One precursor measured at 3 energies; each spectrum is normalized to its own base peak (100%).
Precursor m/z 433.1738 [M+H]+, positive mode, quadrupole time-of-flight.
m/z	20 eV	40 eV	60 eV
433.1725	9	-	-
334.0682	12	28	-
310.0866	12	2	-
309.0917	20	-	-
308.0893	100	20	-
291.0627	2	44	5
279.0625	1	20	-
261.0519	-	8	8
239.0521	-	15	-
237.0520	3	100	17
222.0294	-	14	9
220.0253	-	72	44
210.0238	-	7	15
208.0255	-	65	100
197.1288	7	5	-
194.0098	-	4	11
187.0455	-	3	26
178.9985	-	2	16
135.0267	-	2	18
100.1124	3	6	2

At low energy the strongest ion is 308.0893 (C14H18N3OS2+), but at high energy 208.0255 (C10H10NS2+) outgrows it.
{"fragments": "334.0682 C15H16N3O2S2+, 308.0893 C14H18N3OS2+, 291.0627 C14H15N2OS2+, 279.0625 C13H15N2OS2+, 237.0520 C11H13N2S2+, 220.0253 C11H10NS2+, 208.0255 C10H10NS2+, 194.0098 C9H8NS2+", "formula": "C21H28N4O2S2", "smiles": "Cc1nc(-c2cc3c(s2)CCN(C(=O)CCNC(=O)NC2CCCCC2)C3)cs1"}
